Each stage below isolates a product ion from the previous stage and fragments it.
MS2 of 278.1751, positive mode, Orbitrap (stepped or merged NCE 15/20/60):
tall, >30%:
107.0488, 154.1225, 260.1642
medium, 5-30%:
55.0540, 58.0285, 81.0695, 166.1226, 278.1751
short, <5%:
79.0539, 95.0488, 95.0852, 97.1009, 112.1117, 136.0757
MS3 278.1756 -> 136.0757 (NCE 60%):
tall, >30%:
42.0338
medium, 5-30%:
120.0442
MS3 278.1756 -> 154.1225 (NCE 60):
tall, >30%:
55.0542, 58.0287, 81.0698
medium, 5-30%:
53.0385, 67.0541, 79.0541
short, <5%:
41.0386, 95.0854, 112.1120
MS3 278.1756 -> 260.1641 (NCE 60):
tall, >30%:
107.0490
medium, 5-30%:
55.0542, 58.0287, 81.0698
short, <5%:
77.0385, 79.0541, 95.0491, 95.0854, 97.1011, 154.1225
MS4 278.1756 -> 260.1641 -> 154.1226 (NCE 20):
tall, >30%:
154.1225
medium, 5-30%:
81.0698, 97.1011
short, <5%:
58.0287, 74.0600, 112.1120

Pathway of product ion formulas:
C16H24NO3+ -(C8H14O2)-> C8H10NO+
C16H24NO3+ -(C7H8O2)-> C9H16NO+
C16H24NO3+ -(H2O)-> C16H22NO2+ -(C7H6O)-> C9H16NO+
- Precursor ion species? [M+H]+
- Which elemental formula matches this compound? C16H23NO3
- Candidate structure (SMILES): CN(Cc1ccc(O)cc1)C(=O)CC1(O)CCCCC1
